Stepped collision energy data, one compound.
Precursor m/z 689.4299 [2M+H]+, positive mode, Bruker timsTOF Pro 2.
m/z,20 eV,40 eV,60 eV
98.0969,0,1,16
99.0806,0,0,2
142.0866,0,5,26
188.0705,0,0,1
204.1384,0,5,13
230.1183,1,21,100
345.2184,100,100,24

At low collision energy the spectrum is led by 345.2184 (C20H29N2O3+); at high energy, 230.1183 (C14H16NO2+) takes over.
FRAGMENTS: 345.2184 C20H29N2O3+, 230.1183 C14H16NO2+, 204.1384 C13H18NO+, 142.0866 C7H12NO2+, 98.0969 C6H12N+
FORMULA: C20H28N2O3
NAME: 1-(5-methoxy-2-methyl-1-propyl-1H-indole-3-carbonyl)-4-methylpiperidin-3-ol
SMILES: CCCn1c(C)c(C(=O)N2CCC(C)C(O)C2)c2cc(OC)ccc21
